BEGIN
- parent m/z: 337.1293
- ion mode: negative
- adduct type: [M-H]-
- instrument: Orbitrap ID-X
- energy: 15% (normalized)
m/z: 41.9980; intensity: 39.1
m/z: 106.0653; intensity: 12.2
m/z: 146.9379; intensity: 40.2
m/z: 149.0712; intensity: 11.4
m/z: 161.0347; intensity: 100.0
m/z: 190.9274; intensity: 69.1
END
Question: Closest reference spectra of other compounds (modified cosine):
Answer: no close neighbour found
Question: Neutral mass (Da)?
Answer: 338.1379
Question: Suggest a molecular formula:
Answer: C18H18N4O3
Question: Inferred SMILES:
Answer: O=C(NCCn1nc(-c2ccco2)ccc1=O)Nc1cccc(C)c1
